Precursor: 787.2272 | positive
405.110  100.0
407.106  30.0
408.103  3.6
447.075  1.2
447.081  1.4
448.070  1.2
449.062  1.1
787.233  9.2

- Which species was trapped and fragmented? [2M+Na]+
- Neutral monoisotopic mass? 382.1197
- Which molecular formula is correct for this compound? C20H19ClN4O2
- Which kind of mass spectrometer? Bruker timsTOF Pro 2
- Collision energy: 20 eV
- CCS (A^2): 261.8
